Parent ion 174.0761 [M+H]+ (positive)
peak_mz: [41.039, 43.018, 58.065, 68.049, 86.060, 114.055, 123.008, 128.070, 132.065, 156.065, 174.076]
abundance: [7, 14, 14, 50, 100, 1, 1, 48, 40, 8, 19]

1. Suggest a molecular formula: C7H11NO4
2. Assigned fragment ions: 156.065 C7H10NO3+; 132.065 C5H10NO3+; 128.070 C6H10NO2+; 86.060 C4H8NO+; 68.049 C4H6N+; 58.065 C3H8N+; 43.018 C2H3O+; 41.039 C3H5+
3. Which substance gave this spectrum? Oxaceprol
4. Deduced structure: CC(=O)N1CC(O)CC1C(=O)O
5. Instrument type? Orbitrap ID-X, MSn scans merged into one pseudo-MS2
6. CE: NCE 15/20/40/60 merged
